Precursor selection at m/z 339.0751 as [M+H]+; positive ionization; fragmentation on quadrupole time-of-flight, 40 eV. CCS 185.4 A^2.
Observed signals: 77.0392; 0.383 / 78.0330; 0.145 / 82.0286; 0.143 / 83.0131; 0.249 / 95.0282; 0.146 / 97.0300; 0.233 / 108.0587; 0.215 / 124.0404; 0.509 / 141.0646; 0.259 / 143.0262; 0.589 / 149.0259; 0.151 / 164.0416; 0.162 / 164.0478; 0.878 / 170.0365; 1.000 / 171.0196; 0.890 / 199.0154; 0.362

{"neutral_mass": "338.0669", "formula": "C15H15ClN2O5", "fragments": "170.0365 C8H9ClNO+, 143.0262 C7H8ClO+, 124.0404 C6H6NO2+", "diagnostic_ions": "77.0392 = phenyl", "smiles": "COc1ccc(C(NC(=O)c2c(C)noc2C)C(=O)O)cc1Cl"}
